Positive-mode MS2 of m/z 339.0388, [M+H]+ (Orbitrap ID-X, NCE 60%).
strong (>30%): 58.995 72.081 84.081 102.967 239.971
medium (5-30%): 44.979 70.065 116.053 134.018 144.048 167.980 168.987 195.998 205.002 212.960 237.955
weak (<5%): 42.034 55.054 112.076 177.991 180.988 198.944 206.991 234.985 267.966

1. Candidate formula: C15H15ClN2OS2
2. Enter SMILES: O=C(CSc1nc(-c2ccc(Cl)cc2)cs1)N1CCCC1
